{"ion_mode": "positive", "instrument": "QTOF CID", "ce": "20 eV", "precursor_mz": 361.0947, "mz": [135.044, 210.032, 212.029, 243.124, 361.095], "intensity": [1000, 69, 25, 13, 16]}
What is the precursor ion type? [M+H]+
Assigned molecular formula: C18H17ClN2O4
Major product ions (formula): 210.032 C10H9ClNO2+, 135.044 C8H7O2+
Are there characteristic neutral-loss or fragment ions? 135.044 = methylenedioxybenzyl or methoxybenzoyl
Candidate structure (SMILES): O=C(CCNC(=O)c1ccc(Cl)cc1)NCc1ccc2c(c1)OCO2
